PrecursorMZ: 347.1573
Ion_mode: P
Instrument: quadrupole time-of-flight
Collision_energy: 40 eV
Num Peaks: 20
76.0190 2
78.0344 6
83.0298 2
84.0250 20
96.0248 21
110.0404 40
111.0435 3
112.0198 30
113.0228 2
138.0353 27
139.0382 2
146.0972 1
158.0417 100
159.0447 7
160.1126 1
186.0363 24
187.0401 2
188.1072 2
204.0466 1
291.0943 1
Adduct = [M+H]+
Formula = C19H20F2N2O2
Rdbe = 10
Smiles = N1(C(=O)c2ncccc2OCC(F)F)CCC(C)(C)c2ccccc21
Name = 1-[3-(2,2-difluoroethoxy)pyridine-2-carbonyl]-4,4-dimethyl-1,2,3,4-tetrahydroquinoline
